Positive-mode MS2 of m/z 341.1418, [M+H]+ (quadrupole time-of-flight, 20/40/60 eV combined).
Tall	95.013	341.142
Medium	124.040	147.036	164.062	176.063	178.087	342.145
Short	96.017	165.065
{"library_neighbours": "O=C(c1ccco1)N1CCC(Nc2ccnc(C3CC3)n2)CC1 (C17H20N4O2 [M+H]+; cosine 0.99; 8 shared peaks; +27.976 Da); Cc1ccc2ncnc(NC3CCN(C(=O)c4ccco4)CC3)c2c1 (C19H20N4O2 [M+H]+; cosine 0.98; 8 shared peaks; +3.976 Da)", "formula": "C18H17FN4O2", "precursor_ion": "C18H18FN4O2+", "smiles": "c1(F)ccc2ncnc(NC3CCN(C(=O)c4ccco4)CC3)c2c1"}
